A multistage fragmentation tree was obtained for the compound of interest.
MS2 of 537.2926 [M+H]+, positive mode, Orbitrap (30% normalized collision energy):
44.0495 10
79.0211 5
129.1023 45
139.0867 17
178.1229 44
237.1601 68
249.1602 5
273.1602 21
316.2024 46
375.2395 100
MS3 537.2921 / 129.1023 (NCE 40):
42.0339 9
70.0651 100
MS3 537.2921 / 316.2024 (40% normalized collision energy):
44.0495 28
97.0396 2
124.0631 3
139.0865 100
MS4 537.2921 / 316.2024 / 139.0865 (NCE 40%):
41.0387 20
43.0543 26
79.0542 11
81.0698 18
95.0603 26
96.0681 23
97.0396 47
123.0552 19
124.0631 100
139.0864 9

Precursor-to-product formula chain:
C26H41N4O8+, minus C20H28N2O7 gives C6H13N2O+
C26H41N4O8+, minus C8H15NO6 gives C18H26N3O2+, minus C11H15NO gives C7H11N2O+
Q: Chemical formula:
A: C26H40N4O8
Q: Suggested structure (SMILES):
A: Cc1cc(OCCCNCCC(N)=O)ccc1Cc1c(OC2OC(CO)C(O)C(O)C2O)n[nH]c1C(C)C
